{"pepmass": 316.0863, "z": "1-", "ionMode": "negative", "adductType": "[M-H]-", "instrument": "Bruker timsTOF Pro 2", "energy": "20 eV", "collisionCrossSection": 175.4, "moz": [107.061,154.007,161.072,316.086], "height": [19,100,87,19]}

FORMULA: C16H16ClN3O2
GROUPS: amide, benzene ring, pyridine, aryl chloride
SMILES: Cc1ccc(NC(=O)CCNC(=O)c2ccc(Cl)cc2)nc1
NAME: 3-[(4-chlorophenyl)formamido]-N-(5-methylpyridin-2-yl)propanamide
